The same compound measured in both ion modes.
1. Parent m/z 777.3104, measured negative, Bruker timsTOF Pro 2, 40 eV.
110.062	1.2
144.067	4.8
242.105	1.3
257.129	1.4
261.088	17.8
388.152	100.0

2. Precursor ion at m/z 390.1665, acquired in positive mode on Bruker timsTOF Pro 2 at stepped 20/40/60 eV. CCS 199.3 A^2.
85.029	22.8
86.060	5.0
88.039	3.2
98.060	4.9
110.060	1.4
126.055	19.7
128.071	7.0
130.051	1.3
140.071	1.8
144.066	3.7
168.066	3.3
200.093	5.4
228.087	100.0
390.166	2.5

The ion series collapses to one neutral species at 389.1588 from 777.3104 as [2M-H]-, 389.1592 from 390.1665 as [M+H]+.
formula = C19H23N3O6
fragments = from the [2M-H]- precursor, 388.152 C19H22N3O6-; 144.067 C6H10NO3-
smiles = C(Cc1nc(-c2ccc(OCC)cc2)no1)C(=O)N1CCOC(CC(=O)O)C1
